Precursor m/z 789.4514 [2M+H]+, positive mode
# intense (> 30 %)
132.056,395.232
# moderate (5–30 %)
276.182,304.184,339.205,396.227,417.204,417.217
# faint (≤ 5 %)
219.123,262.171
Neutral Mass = 394.2230
Formula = C20H26N8O
Fragments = 395.232 C20H27N8O+; 339.205 C17H23N8+; 276.182 C14H22N5O+; 219.123 C11H15N4O+; 132.056 C7H6N3+
Smiles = Cc1nc(C(=O)N(C)C)nc(N2CCC(NCc3cnn4ncccc34)C2)c1C
Instrument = Bruker timsTOF Pro 2
Collision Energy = 60 eV
Ccs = 262.8
